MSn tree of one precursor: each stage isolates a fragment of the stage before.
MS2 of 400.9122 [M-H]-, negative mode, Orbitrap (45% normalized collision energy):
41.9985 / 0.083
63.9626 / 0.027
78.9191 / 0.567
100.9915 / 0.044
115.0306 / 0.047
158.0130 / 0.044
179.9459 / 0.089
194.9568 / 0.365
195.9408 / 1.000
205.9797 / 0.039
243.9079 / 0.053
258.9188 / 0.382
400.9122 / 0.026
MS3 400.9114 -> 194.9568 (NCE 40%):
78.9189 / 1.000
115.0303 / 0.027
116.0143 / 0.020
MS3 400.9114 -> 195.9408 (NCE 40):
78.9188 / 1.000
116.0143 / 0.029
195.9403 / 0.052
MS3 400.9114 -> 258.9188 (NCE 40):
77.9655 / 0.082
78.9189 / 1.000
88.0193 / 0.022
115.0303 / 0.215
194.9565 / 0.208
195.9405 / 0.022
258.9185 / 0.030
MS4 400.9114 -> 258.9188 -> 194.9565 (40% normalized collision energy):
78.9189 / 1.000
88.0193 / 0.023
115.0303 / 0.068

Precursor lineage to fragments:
C12H7BrClN4O3S- -(C5H3ClN2O)-> C7H4BrN2O2S-
1. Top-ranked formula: C12H8BrClN4O3S
2. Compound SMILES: N#Cc1cc(Br)cc(S(=O)(=O)NC(=O)Cn2cc(Cl)cn2)c1
